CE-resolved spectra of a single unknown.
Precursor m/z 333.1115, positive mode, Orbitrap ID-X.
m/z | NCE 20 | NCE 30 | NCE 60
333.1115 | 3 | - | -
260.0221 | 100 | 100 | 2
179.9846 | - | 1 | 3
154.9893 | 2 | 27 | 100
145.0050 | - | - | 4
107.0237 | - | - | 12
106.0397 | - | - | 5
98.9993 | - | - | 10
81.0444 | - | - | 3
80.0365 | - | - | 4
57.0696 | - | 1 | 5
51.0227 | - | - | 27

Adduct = [M+H]+
Fragments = 260.0221 C12H7ClN3O2+; 107.0237 C5H3N2O+
Formula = C16H17ClN4O2
Smiles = CC(C)CNC(=O)c1ccc(NC(=O)c2ccnnc2)cc1Cl
